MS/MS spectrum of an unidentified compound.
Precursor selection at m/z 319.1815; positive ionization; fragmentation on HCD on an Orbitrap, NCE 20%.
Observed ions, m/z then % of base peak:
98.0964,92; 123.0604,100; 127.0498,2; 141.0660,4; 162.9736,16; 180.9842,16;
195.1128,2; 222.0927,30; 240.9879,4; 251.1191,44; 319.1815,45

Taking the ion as [M+H]+, the neutral mass is 319.1815 - 1.0073 = 318.1742 Da.
Of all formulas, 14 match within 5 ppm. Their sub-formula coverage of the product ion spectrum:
C18H23FN2O2 -0.4 ppm, 88%
C13H24ClFN6 +2.3 ppm, 62%
C11H23FN8S -2.6 ppm, 86%
C15H24F2N2O3 -4.0 ppm, 64%
m/z 141.0660 cannot arise from C11H23FN8S, but from C18H23FN2O2 it is readily C6H9N2O2+.
Best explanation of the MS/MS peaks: C18H23FN2O2 (-0.4 ppm, RDBE 8).
Can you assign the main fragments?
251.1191 C13H16FN2O2+, loss of C5H8
222.0927 C12H13FNO2+, loss of C6H11N
141.0660 C6H9N2O2+, loss of C12H15F
123.0604 C8H8F+, loss of C10H16N2O2
98.0964 C6H12N+, loss of C12H12FNO2
Portions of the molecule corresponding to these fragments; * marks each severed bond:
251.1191 *N1CC(C(=O)NCc2c(C)cccc2F)CC1=O
222.0927 *C(=O)CC(*)C(=O)NCc1c(C)cccc1F
141.0660 *CNC(=O)C1CC(=O)N(*)C1
123.0604 *Cc1c(C)cccc1F
Candidate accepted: Cc1cccc(F)c1CNC(=O)C1CC(=O)N(C2CCCC2)C1, C18H23FN2O2.
